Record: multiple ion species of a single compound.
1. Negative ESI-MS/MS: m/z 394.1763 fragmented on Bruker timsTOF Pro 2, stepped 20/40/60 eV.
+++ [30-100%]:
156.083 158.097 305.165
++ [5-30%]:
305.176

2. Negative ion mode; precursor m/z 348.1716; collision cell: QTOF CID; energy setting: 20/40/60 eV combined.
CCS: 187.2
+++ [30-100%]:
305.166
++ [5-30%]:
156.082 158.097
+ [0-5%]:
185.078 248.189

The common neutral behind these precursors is 349.1781 from 394.1763 as [M+HCOO]-, 349.1789 from 348.1716 as [M-H]-.
{"formula": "C21H23N3O2", "fragments": "from the [M-H]- precursor, 305.166 C20H21N2O-, 158.097 C11H12N-, 156.082 C11H10N-", "smiles": "Cn1cc(CCC(=O)NC(C)(C(N)=O)c2ccccc2)c2ccccc21"}
